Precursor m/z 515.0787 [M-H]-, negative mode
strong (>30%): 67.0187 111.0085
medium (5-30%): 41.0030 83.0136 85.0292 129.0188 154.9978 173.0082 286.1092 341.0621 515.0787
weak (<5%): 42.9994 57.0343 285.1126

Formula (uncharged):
C20H23BCl2N2O9
Chemical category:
Benzoic acids and derivatives
SMILES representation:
CC(C)CC(NC(=O)CNC(=O)c1cc(Cl)ccc1Cl)B1OC(=O)C(CC(=O)O)(CC(=O)O)O1
What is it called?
Ixazomib
Instrument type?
Orbitrap ID-X, MSn scans merged into one pseudo-MS2
CE:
merged NCE 20/30/40/60
